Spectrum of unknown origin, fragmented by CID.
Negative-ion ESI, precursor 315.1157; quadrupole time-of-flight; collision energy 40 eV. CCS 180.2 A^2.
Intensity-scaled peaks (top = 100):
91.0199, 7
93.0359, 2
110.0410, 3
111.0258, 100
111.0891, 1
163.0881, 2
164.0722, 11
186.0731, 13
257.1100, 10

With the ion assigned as [M-H]-, the free molecule has mass 315.1157 + 1.0073 = 316.1230.
Candidate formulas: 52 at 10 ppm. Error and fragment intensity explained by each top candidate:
C14H18F2N2O4 -1.5 ppm, 99%
C17H17FN2O3 +2.1 ppm, 99%
C17H20N2O2S -5.0 ppm, 99%
The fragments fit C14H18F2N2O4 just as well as C17H17FN2O3, but the true formula is C17H17FN2O3 (+2.1 ppm, RDBE 10).
How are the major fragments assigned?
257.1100 C15H14FN2O-, loss of C2H2O2
164.0722 C9H10NO2-, loss of C8H6FNO
111.0258 C6H4FO-, loss of C11H12N2O2
Candidate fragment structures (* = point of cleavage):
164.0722 *CC(=O)Nc1cccc(C(*)=O)c1
111.0258 *Oc1cccc(F)c1
Output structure CCNC(=O)c1cccc(NC(=O)COc2cccc(F)c2)c1, formula C17H17FN2O3.
